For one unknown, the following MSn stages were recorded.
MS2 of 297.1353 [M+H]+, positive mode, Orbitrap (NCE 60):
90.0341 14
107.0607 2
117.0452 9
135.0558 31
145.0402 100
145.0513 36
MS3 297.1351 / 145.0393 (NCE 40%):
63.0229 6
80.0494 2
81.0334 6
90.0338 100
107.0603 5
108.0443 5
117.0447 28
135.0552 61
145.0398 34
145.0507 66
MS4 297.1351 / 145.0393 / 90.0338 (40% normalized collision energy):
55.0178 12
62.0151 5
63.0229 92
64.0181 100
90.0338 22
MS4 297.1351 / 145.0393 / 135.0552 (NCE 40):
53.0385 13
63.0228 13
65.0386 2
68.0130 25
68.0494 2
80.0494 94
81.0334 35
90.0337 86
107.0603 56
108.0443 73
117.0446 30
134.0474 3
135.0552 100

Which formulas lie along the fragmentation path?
C16H17N4O2+, minus C8H12N2O gives C8H5N2O+, minus C2HNO gives C6H4N+
formula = C16H16N4O2
smiles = Cc1cc(C2CCCN2C(=O)c2ccc3[nH]ncc3c2)no1
